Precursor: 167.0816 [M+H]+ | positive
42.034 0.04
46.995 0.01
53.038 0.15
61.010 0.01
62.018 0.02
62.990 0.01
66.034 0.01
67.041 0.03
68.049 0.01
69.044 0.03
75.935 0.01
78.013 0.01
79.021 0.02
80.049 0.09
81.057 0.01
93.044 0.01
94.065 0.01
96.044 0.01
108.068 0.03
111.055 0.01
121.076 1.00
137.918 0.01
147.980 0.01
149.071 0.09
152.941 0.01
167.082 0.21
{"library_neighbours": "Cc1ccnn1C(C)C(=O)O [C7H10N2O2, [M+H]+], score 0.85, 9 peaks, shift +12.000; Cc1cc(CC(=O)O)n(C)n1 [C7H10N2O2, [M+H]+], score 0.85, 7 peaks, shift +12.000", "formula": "C8H10N2O2", "groups": "carboxylic acid; pyrimidine", "smiles": "Cc1nccc(CCC(=O)O)n1", "name": "3-(2-methylpyrimidin-4-yl)propanoic acid", "instrument": "Orbitrap ID-X", "collision_energy": "NCE 20/30/60 merged"}
